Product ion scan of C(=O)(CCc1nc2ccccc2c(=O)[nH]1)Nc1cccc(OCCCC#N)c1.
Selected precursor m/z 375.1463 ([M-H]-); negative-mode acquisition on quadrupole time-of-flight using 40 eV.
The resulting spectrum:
strong (>30%): 171.0570 199.0519 108.0460
weak (<5%): 107.0387 175.0887
